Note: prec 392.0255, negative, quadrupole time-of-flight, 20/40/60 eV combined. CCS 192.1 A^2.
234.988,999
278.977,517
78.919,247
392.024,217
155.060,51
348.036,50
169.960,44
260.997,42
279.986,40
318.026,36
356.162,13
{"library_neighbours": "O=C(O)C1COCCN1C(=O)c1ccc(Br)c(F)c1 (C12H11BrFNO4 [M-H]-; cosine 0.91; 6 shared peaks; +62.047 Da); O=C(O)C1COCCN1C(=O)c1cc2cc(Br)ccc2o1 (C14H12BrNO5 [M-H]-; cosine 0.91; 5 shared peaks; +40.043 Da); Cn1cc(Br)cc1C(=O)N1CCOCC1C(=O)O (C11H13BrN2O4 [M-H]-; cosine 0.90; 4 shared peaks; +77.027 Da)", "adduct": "[M-H]-", "neutral_mass": "393.0324", "formula": "C16H16BrN3O4", "fragments": "234.988 C10H8BrN2-; 155.060 C10H7N2-; 78.919 Br-", "rdbe": "10", "smiles": "OC(=O)C1COCCN1C(=O)c1cnn(-c2cccc(Br)c2)c1C", "name": "4-[1-(3-bromophenyl)-5-methyl-1H-pyrazole-4-carbonyl]morpholine-3-carboxylic acid"}
